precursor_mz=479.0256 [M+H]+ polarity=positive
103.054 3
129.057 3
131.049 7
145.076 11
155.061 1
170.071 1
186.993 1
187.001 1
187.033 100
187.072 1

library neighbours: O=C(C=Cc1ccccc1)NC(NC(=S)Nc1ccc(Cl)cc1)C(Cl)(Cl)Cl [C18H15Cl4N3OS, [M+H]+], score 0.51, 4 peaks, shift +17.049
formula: C21H17Cl3N4OS
fragments: 187.033 C10H7N2S+; 145.076 C9H9N2+; 131.049 C9H7O+
smiles: O=C(C=Cc1ccccc1)NC(NC(=S)Nc1cccc2cccnc12)C(Cl)(Cl)Cl
name: salubrinal
instrument: Orbitrap ID-X
collision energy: NCE 60
